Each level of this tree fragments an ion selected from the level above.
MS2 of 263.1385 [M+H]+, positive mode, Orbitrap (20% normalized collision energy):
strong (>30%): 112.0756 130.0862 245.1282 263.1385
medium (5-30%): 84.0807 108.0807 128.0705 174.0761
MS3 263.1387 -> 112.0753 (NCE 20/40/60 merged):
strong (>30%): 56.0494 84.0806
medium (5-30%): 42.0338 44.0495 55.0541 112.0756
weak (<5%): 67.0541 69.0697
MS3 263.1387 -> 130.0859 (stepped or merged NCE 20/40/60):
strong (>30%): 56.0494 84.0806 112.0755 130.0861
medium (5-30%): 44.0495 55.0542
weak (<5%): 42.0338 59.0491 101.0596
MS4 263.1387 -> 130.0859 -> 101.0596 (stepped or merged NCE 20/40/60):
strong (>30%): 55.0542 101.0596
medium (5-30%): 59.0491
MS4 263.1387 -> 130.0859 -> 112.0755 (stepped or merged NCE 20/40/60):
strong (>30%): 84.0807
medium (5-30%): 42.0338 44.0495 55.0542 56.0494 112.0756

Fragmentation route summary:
C14H19N2O3+ -(C8H9NO2)-> C6H10NO+
C14H19N2O3+ -(C8H7NO)-> C6H12NO2+ -(CH3N)-> C5H9O2+
C14H19N2O3+ -(C8H7NO)-> C6H12NO2+ -(H2O)-> C6H10NO+
Formula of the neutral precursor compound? C14H18N2O3. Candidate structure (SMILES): Cc1cccc(NC(=O)N2CCCC(C(=O)O)C2)c1.
